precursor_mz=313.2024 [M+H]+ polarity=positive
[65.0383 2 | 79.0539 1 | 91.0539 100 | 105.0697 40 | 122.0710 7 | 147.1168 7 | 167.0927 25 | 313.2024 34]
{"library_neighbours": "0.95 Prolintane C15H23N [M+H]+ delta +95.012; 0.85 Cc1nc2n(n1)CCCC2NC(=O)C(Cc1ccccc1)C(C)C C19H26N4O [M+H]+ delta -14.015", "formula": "C18H24N4O", "fragments": "167.0927 C7H11N4O+, 147.1168 C11H15+, 122.0710 C6H8N3+, 105.0697 C8H9+, 91.0539 C7H7+", "diagnostic_ions": "91.0539 = benzyl/tropylium", "smiles": "C1CC(C(=O)NC(CC(C)C)c2ccccc2)Cc2ncnn21", "instrument": "Orbitrap ID-X", "collision_energy": "NCE 20/30/60 merged"}
